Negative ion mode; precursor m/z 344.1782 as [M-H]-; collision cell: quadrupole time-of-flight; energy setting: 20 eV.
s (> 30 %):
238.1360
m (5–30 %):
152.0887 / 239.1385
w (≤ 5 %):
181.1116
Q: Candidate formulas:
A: C19H24FN3O2 (+0.6 ppm), C21H28ClNO (-1.3 ppm), C17H29FNO3P (-4.1 ppm), C14H27N5O3S (+5.8 ppm), C9H28ClN9OS (+8.3 ppm); 36 CHNOPSFCl formulas within 10 ppm
Q: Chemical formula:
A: C19H24FN3O2
Q: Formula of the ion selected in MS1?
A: C19H23FN3O2-
Q: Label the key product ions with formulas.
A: 238.1360 C12H17FN3O-; 152.0887 C9H11FN-
Q: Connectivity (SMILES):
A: CN(C)Cc1ccc(CNC(=O)N(C)Cc2ccc(O)cc2)cc1F
